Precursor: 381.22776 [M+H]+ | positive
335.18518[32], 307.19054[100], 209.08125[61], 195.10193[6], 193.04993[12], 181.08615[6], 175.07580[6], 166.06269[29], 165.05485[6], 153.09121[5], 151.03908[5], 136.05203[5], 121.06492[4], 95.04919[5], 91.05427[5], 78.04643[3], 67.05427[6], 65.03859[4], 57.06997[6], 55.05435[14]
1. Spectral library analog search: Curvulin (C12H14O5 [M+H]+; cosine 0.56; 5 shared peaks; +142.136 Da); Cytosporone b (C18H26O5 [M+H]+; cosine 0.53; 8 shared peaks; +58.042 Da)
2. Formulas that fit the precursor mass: C14H32N6O4S (-0.2 ppm), C17H28F4N4O (+1.5 ppm), C21H32O6 (+1.6 ppm); 23 CHNOPSFCl formulas within 5 ppm
3. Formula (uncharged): C21H32O6
4. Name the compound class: Organooxygen compounds / Carbonyl compounds
5. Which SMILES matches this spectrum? CCCCCCCC(=O)c1cc(OC)c(OC)c(OC)c1CC(=O)OCC
6. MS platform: Orbitrap ID-X, MSn scans merged into one pseudo-MS2
7. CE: stepped or merged NCE 15/20/40/60
